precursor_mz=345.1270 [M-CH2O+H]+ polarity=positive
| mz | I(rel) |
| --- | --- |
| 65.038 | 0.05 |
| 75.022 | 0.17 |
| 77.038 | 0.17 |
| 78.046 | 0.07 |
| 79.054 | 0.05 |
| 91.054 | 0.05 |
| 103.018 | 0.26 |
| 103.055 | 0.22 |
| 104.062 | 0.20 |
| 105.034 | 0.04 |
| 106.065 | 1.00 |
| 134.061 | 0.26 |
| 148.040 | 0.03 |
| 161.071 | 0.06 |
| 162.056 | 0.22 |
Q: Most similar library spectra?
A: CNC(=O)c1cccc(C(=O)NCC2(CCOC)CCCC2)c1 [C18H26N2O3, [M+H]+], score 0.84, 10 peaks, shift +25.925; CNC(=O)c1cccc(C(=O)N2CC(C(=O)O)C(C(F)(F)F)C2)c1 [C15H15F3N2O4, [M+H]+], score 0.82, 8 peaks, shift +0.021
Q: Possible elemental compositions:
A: C19H19F5O2 (-0.6 ppm), C19H22N2O4S (+0.7 ppm), C14H29Cl2N2O3P (+2.7 ppm), C20H23O5P (+5.3 ppm); 113 CHNOPSFCl formulas within 10 ppm
Q: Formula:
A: C19H22N2O4S
Q: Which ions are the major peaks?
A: 134.061 C8H8NO+, 106.065 C7H8N+, 103.018 C7H3O+
Q: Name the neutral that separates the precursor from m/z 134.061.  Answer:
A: C10H13NO2S
Q: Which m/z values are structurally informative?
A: 105.034 = benzoyl; 91.054 = benzyl/tropylium; 77.038 = phenyl
Q: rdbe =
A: 10
Q: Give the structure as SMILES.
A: COc1ccccc1C(C)(C)NS(=O)(=O)c1ccc2c(c1)C(=O)NCC2
Q: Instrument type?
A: Bruker timsTOF Pro 2
Q: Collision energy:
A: 60 eV
Q: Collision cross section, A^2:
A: 183.1
